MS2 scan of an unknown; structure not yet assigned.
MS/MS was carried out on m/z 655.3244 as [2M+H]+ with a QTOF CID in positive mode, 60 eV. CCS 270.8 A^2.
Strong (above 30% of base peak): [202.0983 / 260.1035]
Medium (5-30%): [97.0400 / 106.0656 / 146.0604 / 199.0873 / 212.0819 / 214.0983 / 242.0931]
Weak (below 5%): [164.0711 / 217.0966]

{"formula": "C18H21N3O3", "groups": "amide, benzene ring, pyrimidine", "smiles": "Cc1cc(Oc2ncccn2)ccc1NC(=O)COC1CCCC1"}
